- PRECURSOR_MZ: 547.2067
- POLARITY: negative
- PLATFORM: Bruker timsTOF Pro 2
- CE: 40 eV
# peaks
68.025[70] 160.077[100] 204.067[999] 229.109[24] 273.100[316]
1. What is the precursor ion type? [2M-H]-
2. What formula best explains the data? C13H14N4O3
3. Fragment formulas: 273.100 C13H13N4O3-; 204.067 C11H10NO3-; 160.077 C10H10NO-
4. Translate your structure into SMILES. O=C(CCn1cncn1)NCc1cccc(C(=O)O)c1
